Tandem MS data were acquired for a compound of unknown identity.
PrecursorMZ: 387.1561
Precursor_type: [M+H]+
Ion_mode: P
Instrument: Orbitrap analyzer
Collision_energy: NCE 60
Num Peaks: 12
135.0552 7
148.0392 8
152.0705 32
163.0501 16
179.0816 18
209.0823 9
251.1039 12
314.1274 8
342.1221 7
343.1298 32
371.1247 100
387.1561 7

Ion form [M+H]+; neutral M computed as 387.1561 - 1.0073 = 386.1488.
Entry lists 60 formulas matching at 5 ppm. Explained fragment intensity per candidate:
C17H23FN2O7 -0.3 ppm, 100%
C21H18N6O2 -0.8 ppm, 100%
C12H20FN10O2P -1.1 ppm, 100%
Tied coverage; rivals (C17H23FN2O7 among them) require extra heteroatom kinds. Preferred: C21H18N6O2, -0.8 ppm, RDBE 16.
How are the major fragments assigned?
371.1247 C20H15N6O2+, loss of CH4
343.1298 C19H15N6O+, loss of C2H4O
251.1039 C13H11N6+, loss of C8H8O2
Pieces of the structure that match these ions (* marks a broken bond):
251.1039 *c1nc2c3cnn(-c4ccccc4C)c3ncn2n1
Verdict: COc1ccc(-c2nc3c4cnn(-c5ccccc5C)c4ncn3n2)cc1OC (formula C21H18N6O2).
